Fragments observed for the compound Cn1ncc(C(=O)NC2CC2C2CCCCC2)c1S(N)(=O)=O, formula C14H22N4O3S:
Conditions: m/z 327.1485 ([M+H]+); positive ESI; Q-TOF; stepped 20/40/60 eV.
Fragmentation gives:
(81.071, 60); (122.036, 32); (123.118, 46); (124.052, 51); (140.144, 226); (170.003, 33); (188.014, 1000); (327.150, 44)
CCS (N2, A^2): 180.8
